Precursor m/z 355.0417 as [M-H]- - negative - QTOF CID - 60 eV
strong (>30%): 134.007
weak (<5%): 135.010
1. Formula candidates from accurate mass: C15H6F6N4 (-1.9 ppm), C14H16N2O5S2 (-3.1 ppm), C25H8O3 (+4.6 ppm), C16H18FO2PS2 (+5.6 ppm), C12H10ClF5N4O (+7.4 ppm); 151 CHNOPSFCl formulas within 10 ppm
2. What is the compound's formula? C14H16N2O5S2
3. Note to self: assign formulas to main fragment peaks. 134.007 C7H4NS-
4. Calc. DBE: 8
5. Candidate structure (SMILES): c1nc2ccsc2cc1S(=O)(=O)N1CCCC1(COC)C(=O)O
